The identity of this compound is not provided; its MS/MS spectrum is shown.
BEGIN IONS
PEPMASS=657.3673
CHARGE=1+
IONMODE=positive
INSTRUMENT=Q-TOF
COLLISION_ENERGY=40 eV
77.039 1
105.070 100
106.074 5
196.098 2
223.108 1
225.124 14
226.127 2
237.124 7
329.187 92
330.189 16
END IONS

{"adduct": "[2M+H]+", "formula": "C19H24N2O3", "smiles": "Cc1ccc(CN2CC(C(=O)N3CC(O)(C4CC4)C3)CC2=O)cc1", "name": "4-(3-cyclopropyl-3-hydroxyazetidine-1-carbonyl)-1-[(4-methylphenyl)methyl]pyrrolidin-2-one"}
